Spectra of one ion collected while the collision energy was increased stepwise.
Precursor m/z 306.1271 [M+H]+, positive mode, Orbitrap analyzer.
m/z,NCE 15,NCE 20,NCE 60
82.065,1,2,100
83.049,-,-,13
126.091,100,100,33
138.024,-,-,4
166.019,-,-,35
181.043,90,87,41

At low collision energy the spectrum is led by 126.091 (C7H12NO+); at high energy, 82.065 (C5H8N+) takes over.
Fragments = 181.043 C8H9N2OS+; 166.019 C7H6N2OS+; 126.091 C7H12NO+; 83.049 C5H7O+; 82.065 C5H8N+
Formula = C15H19N3O2S
Smiles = COc1ccc2nc(NC(=O)CC3CCNCC3)sc2c1
